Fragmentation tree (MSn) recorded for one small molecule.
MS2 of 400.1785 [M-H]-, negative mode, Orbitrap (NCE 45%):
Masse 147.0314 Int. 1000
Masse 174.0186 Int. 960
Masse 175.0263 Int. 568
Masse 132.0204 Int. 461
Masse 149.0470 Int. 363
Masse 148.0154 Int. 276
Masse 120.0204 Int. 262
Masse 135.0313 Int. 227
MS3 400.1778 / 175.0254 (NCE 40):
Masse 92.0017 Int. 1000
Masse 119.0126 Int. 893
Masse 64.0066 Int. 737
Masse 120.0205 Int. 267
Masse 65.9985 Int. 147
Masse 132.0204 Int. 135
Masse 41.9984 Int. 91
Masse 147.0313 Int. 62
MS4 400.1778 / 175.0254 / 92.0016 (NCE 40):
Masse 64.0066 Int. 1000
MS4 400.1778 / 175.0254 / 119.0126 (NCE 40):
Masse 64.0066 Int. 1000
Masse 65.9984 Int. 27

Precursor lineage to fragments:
C23H22N5O2-, minus C16H19N gives C7H3N4O2-, minus C2H2NO gives C5HN3O-
Question: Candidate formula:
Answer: C23H23N5O2
Question: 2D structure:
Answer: C(CCCc1ccccc1)(NC(=O)Cn1ncc2c(=O)[nH]cnc21)c1ccccc1
